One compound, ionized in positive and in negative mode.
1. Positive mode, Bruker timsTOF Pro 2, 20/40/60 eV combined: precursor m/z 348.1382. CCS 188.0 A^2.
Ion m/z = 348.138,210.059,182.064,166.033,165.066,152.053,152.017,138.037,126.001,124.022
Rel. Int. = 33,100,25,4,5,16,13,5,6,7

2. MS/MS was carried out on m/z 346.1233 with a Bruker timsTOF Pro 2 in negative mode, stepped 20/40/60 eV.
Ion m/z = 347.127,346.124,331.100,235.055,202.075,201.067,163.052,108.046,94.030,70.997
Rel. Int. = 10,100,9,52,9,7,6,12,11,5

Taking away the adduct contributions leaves 347.1309 from 348.1382 as [M+H]+, 347.1306 from 346.1233 as [M-H]-.
Chemical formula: C17H21N3O3S
Peak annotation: from the [M+H]+ precursor, 210.059 C10H12NO2S+; 182.064 C9H12NOS+; 152.053 C8H10NS+; 152.017 C7H6NOS+; 124.022 C6H6NS+
What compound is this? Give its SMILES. Cc1nc(C2CCCOC2)sc1C(=O)N(C)Cc1cccc(=O)[nH]1
